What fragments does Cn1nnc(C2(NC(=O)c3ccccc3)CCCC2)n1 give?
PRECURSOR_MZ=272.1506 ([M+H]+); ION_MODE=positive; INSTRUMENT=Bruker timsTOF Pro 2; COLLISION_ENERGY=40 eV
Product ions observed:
m/z:77.040, intensity:43, label:C6H5+
m/z:79.055, intensity:7, label:C6H7+
m/z:94.066, intensity:4, label:C6H8N+
m/z:95.061, intensity:32
m/z:105.034, intensity:100, label:C7H5O+
m/z:122.061, intensity:7, label:C7H8NO+
m/z:123.092, intensity:33
m/z:151.099, intensity:45, label:C7H11N4+
